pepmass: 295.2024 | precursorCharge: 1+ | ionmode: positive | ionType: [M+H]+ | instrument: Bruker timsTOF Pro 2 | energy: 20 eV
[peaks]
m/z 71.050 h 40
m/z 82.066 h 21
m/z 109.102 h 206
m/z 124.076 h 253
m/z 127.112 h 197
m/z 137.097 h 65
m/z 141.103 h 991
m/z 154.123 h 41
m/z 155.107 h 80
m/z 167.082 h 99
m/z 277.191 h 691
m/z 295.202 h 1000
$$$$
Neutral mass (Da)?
294.1943
Neutral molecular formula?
C16H26N2O3
What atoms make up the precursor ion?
C16H27N2O3+
What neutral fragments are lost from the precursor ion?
H2O (water) to 277.191
SMILES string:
Cc1noc(C)c1CCNC(=O)C1CCCOC1C(C)C
